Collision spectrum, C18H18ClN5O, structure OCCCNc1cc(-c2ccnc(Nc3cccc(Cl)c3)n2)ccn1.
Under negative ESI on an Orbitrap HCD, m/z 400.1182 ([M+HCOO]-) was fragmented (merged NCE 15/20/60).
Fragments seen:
strong (>30%): 354.1111
medium (5-30%): 296.0695 44.9977
weak (<5%): 308.0698 295.0617
